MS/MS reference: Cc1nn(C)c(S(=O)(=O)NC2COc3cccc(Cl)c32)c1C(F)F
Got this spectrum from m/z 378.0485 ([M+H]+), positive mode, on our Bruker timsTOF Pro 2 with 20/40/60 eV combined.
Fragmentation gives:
M/Z: 79.981, 86.041, 97.076, 127.067, 143.062, 145.057, 147.073, 226.046
relative abundance: 4, 3, 6, 28, 3, 6, 26, 100
label: H2NO2S+, -, C5H9N2+, C6H8FN2+, -, C6H7F2N2+, C6H9F2N2+, C6H10F2N3O2S+
Ion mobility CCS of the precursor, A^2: 171.5
